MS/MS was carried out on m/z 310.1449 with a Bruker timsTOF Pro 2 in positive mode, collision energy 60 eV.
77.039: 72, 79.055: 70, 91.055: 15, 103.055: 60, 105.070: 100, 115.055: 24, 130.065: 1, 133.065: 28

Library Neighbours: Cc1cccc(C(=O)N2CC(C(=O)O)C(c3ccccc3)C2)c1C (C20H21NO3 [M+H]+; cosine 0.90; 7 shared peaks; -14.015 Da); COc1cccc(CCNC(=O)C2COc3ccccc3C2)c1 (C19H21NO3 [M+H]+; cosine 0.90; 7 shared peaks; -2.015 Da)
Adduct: [M+H]+
Formula: C19H19NO3
Diagnostic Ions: 91.055 = benzyl/tropylium; 77.039 = phenyl
Smiles: CCc1ccccc1C(=O)Nc1ccc(C2CC2C(=O)O)cc1
